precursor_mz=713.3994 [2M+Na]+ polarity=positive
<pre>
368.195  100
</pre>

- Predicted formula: C19H27N3O3
- Which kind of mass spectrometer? Bruker timsTOF Pro 2
- Collision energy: 40 eV
- CCS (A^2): 265.2
